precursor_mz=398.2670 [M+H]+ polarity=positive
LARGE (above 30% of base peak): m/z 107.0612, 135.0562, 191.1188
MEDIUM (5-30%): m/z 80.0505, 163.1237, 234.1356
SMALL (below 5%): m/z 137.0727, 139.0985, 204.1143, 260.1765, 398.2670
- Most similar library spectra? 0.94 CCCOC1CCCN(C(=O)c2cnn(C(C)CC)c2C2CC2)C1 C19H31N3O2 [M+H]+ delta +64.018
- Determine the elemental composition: C21H31N7O
- Can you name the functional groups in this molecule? amide, tertiary amine, pyrrolidine, pyrazole, pyrimidine
- Deduced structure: CCC(C)n1ncc(C(=O)N2CCC(N(C)Cc3nccc(N)n3)C2)c1C1CC1
- MS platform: Bruker timsTOF Pro 2
- Collision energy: 40 eV
- Collision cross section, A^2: 199.1
